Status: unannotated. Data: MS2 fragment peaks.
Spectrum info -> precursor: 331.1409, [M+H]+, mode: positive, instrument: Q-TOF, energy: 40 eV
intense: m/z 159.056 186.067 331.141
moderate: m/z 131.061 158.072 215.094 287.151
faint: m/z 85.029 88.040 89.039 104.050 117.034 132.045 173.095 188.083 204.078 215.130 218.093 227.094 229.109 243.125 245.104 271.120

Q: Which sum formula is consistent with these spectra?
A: C16H18N4O4
Q: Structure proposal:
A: Cc1cc(-n2cncn2)ccc1C(=O)N1CCOC(CC(=O)O)C1
Q: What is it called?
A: 2-{4-[2-methyl-4-(1H-1,2,4-triazol-1-yl)benzoyl]morpholin-2-yl}acetic acid
